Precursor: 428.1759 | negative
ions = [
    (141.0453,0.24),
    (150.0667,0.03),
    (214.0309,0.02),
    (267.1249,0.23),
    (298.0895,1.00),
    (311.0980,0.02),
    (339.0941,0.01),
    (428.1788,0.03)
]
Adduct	[M-H]-
Neutral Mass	429.1835
Formula	C21H27N5O3S
Precursor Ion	C21H26N5O3S-
Fragments	267.1249 C15H15N4O-
Smiles	COCCCNC(=O)CSc1nnc(-c2c[nH]c3ccccc23)n1CC1CCCO1
Instrument	Orbitrap ID-X
Collision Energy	NCE 30%
